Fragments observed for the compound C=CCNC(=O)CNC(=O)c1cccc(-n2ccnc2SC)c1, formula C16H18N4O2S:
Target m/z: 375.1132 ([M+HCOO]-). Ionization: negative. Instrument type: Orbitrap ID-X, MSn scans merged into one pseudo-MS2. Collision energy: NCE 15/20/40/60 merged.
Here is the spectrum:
41.9983; 11% | 83.0250; 6% | 97.9942; 24% |
111.0565; 5% | 113.0177; 48% | 139.0513; 21% |
246.0705; 15% | 272.0498; 15% | 329.1074; 100%
